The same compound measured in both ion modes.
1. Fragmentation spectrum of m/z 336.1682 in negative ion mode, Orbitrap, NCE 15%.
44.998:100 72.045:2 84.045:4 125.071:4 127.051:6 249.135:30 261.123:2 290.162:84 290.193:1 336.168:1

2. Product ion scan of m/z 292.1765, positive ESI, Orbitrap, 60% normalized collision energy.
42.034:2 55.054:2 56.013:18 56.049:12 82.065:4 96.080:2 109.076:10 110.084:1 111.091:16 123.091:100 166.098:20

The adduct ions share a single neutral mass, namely 291.1700 from 336.1682 as [M+HCOO]-; 291.1692 from 292.1765 as [M+H]+.
Determine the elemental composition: C14H21N5O2. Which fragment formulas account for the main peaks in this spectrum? from the [M+H]+ precursor, 166.098 C8H12N3O+; 123.091 C7H11N2+; 111.091 C6H11N2+; 56.049 C3H6N+; 56.013 C2H2NO+. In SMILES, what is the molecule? CCc1onc(C)c1NC(=O)NCc1c(C)nn(C)c1C.
